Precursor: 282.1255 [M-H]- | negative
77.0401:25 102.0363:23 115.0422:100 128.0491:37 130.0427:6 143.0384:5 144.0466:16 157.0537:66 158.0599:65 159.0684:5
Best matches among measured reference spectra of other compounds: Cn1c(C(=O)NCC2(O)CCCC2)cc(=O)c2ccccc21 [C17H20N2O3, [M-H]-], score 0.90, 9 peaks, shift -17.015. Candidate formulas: C8H19ClFN7O (+1.5 ppm), C16H17N3O2 (+2.5 ppm), C8H22ClN7S (-6.4 ppm), C12H23ClFNO3 (-8.0 ppm), C9H22FN5S2 (+9.6 ppm); 20 CHNOPSFCl formulas within 10 ppm. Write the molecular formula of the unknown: C16H17N3O2. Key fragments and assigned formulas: 158.0599 C10H8NO-; 157.0537 C10H7NO-; 144.0466 C9H6NO-; 128.0491 C9H6N-; 115.0422 C8H5N-. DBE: 10. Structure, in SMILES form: c12ccccc1c(=O)cc(C(=O)NC(CC)CC#N)n2C. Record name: N-(1-cyanobutan-2-yl)-1-methyl-4-oxo-1,4-dihydroquinoline-2-carboxamide. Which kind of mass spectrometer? Bruker timsTOF Pro 2. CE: 60 eV. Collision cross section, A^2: 168.3.
